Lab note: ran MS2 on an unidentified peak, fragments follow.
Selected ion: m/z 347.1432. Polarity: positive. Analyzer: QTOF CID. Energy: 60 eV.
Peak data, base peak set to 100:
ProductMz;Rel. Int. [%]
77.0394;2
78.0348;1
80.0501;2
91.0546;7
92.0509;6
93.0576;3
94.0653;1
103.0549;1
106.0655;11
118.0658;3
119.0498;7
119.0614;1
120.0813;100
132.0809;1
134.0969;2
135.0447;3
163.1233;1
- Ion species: [M+H]+
- Top-ranked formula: C18H22N2O3S
- Any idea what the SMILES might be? CC(C)C(CNS(=O)(=O)c1ccc2c(c1)CCO2)c1cccnc1
